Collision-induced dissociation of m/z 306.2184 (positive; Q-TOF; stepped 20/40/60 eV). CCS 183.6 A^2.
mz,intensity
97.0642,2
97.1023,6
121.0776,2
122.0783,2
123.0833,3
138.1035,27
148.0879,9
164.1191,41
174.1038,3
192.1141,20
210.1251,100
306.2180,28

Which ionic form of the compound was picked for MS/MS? [M+H]+. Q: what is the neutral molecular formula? C17H27N3O2. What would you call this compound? N-(3-cyclopropyl-4-methyl-1H-pyrazol-5-yl)-2-[(3-methylcyclohexyl)oxy]propanamide. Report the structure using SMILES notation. [nH]1nc(C2CC2)c(C)c1NC(=O)C(C)OC1CCCC(C)C1.
